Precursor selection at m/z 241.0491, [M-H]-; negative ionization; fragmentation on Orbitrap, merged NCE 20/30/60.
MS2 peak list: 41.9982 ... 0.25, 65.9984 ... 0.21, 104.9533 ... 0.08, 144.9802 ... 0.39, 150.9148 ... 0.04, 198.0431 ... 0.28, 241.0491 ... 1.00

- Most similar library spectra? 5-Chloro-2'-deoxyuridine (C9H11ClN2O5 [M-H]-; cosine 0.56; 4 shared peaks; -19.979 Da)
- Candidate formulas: C8H19O2PS2 (-0.1 ppm), C7H15FN2O2S2 (+2.0 ppm), C9H11ClN4O2 (-2.8 ppm), C10H6N6O2 (+4.8 ppm); 14 CHNOPSFCl formulas within 5 ppm
- Elemental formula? C9H11ClN4O2
- Peak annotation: 198.0431 C8H9ClN3O-; 144.9802 C4H2ClN2O2-
- Which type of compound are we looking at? Organoheterocyclic compounds > Diazines > Pyrimidines and pyrimidine derivatives
- What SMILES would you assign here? N=C1CCCN1Cc1nc(O)nc(O)c1Cl
- Name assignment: Tipiracil
